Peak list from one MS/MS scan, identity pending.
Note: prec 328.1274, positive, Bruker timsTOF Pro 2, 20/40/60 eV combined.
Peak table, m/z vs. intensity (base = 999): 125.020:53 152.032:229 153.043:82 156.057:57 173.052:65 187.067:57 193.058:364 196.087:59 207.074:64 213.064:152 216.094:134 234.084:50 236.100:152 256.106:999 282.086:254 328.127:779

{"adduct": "[M+H]+", "formula": "C15H16F3N3O2", "smiles": "CCOC(=O)N1CCN(c2ccc(C(F)(F)F)c(C#N)c2)CC1"}
